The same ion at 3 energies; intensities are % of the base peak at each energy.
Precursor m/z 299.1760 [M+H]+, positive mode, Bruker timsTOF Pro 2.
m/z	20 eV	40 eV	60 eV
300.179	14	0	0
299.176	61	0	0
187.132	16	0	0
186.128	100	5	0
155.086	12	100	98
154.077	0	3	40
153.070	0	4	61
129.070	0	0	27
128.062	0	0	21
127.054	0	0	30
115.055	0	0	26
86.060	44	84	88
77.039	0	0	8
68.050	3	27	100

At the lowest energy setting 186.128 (C13H16N+) is the base peak; at the highest, 68.050 (C4H6N+) is.
Q: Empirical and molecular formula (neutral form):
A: C18H22N2O2
Q: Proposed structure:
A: CN(CCc1cccc2ccccc12)C(=O)C1CC(O)CN1
